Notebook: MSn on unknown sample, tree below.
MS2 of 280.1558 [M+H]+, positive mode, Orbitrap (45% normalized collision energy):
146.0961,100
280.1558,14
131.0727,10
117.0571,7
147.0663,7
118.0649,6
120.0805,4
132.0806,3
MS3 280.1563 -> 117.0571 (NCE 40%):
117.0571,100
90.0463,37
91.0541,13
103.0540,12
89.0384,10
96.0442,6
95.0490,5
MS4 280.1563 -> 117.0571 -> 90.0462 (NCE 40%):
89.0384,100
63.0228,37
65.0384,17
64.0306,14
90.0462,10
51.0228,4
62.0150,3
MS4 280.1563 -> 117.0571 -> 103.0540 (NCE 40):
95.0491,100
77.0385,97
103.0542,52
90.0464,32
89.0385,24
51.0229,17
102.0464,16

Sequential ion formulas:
C16H18N5+ -(C8H11N4)-> C8H7N+ -(CHN)-> C7H6+
C16H18N5+ -(C8H11N4)-> C8H7N+ -(N)-> C8H7+
1. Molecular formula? C16H17N5
2. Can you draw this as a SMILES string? c1ccc(C2CCN(c3ncnc4[nH]ccc34)CC2)nc1
